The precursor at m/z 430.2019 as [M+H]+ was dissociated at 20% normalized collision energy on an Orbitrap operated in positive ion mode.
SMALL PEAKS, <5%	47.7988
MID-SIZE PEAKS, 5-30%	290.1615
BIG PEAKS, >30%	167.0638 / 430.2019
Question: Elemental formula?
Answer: C20H27N7O2S
Question: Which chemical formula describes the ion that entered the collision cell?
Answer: C20H28N7O2S+
Question: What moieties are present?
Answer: thioether, piperidine, imidazole, pyrimidine
Question: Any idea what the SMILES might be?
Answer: Cc1cc(C)nc(SCCn2c(N3CCC(C)CC3)nc3c2c(=O)[nH]c(=O)n3C)n1
Question: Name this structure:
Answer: 7-[2-(4,6-dimethylpyrimidin-2-yl)sulfanylethyl]-3-methyl-8-(4-methylpiperidin-1-yl)purine-2,6-dione
